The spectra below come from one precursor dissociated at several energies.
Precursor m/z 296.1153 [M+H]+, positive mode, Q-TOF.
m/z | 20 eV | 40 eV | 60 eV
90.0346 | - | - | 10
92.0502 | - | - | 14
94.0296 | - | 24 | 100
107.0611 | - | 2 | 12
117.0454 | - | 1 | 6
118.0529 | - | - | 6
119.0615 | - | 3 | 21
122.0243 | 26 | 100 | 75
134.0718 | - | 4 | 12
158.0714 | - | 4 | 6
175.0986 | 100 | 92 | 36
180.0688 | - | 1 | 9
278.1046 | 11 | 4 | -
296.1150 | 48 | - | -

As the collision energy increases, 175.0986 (C9H11N4+) gives way to 94.0296 (C5H4NO+) as the dominant ion.
1. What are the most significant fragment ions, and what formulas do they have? 278.1046 C15H12N5O+, 175.0986 C9H11N4+, 122.0243 C6H4NO2+, 94.0296 C5H4NO+, 92.0502 C6H6N+
2. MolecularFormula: C15H13N5O2
3. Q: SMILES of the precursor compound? Cc1nc(-c2cccc(NC(=O)c3cccnc3O)c2)n[nH]1
